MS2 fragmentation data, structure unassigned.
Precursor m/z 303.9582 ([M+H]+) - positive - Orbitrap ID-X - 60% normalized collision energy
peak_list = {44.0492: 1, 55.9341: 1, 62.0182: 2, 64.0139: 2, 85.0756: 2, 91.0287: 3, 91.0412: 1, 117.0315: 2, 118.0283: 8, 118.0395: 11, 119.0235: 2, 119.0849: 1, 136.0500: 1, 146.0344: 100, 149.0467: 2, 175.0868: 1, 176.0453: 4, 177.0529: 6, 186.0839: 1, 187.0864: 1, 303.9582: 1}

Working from [M+H]+: M = 303.9582 - 1.0073 = 302.9509 Da.
The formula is C8H6IN3O2 (+1.5 ppm, RDBE 7).
Peak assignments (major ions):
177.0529 C8H7N3O2+, loss of an iodine radical (I)
176.0453 C8H6N3O2+, loss of hydrogen iodide (HI)
146.0344 C7H4N3O+, loss of CH3IO
118.0395 C6H4N3+, loss of C2H3IO2
Substructure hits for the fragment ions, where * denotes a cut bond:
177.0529 *c1[nH]nc2ncc(C(=O)OC)cc12
176.0453 *c1[nH]nc2ncc(C(=O)OC)cc12
146.0344 *C(=O)c1cnc2n[nH]c(*)c2c1
118.0395 *c1cnc2n[nH]c(*)c2c1
Annotated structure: METHYL 3-IODO-1H-PYRAZOLO[3,4-B]PYRIDINE-5-CARBOXYLATE (C8H6IN3O2), COC(=O)c1cnc2n[nH]c(I)c2c1
